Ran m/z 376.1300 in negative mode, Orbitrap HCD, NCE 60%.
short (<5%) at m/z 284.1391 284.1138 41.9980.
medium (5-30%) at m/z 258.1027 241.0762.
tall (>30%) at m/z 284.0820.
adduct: [M+HCOO]-
fragments: 284.0820 C18H10N3O-, 258.1027 C17H12N3-, 241.0762 C17H9N2-
diagnostic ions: 41.9980 = cyanate
formula: C20H17N3O2
smiles: CCOC(=O)Nc1cccc(-c2nccc3c2[nH]c2ccccc23)c1
